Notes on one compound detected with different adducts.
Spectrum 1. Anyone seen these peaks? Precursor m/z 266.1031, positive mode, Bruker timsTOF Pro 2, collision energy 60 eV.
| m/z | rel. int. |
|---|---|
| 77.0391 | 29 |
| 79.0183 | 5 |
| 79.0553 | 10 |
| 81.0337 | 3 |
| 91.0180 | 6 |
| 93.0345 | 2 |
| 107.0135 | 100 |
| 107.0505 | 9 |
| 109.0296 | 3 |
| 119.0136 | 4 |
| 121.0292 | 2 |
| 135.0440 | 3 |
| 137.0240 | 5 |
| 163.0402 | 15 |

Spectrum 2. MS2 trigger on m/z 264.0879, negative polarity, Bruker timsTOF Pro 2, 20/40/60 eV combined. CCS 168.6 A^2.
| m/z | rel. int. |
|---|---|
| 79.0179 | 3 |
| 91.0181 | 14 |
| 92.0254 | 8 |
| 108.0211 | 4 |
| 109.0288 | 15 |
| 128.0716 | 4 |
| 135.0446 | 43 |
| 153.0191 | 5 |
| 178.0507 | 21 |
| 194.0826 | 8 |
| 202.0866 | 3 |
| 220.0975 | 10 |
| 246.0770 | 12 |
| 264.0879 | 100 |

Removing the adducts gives 265.0958 from 266.1031 as [M+H]+, 265.0952 from 264.0879 as [M-H]-.
formula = C13H15NO5
fragments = from the [M+H]+ precursor, 163.0402 C9H7O3+; 107.0505 C7H7O+; 107.0135 C6H3O2+; 79.0553 C6H7+; 77.0391 C6H5+
smiles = O=C(O)CCCNC(=O)c1cccc2c1OCCO2
